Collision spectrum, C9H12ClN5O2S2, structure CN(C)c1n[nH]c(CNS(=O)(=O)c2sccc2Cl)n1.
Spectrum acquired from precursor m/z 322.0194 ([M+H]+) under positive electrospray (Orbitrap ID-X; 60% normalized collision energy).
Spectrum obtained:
         m/z    intensity
=========================
     44.0496            5
     55.0292            4
     70.0653            3
     71.0605          100
    125.0826           31
    143.0933           12
